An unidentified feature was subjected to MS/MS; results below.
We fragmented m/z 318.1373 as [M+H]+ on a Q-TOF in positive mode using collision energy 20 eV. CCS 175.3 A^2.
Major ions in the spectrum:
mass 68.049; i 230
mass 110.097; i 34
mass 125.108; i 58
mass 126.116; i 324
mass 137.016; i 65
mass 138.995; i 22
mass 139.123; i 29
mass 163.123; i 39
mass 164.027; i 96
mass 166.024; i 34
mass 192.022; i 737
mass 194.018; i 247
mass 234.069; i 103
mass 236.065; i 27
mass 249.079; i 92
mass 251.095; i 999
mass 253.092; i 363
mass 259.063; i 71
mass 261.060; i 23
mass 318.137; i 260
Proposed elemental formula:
C17H20ClN3O
Inferred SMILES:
Clc1cccc(-c2nc(CN(C3CC3)C3CCNC3)co2)c1
